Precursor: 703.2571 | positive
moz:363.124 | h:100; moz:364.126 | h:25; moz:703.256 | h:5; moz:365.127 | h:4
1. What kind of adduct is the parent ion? [2M+Na]+
2. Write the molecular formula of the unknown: C18H17FN4O2
3. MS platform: Bruker timsTOF Pro 2
4. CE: 20 eV
5. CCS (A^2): 269.0
